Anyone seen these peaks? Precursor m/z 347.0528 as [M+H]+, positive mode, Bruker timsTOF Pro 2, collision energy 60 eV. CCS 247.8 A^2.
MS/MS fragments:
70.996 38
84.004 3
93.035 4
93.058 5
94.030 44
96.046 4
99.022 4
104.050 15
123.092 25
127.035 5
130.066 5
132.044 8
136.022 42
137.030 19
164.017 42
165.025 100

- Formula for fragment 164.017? C8H6NOS+
- Name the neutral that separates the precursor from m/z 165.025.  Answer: C8H8NO2S
- Formula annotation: C16H14N2O3S2
- Functional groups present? amide; benzene ring; furan; thiazole
- Give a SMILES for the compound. O=C(CS(=O)Cc1csc(-c2ccco2)n1)Nc1ccccc1
